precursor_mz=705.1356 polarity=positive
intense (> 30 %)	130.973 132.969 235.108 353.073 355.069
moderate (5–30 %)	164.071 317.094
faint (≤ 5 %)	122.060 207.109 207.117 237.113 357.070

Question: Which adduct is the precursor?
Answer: [2M+H]+
Question: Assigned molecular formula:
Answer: C16H17ClN2O3S
Question: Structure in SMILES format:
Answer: CC(=O)Nc1ccc(OCC(=O)N(C)Cc2ccc(Cl)s2)cc1
Question: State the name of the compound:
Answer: N-[(5-chlorothiophen-2-yl)methyl]-2-(4-acetamidophenoxy)-N-methylacetamide
Question: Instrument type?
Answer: Bruker timsTOF Pro 2
Question: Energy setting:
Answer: 20/40/60 eV combined
Question: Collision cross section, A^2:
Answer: 238.5
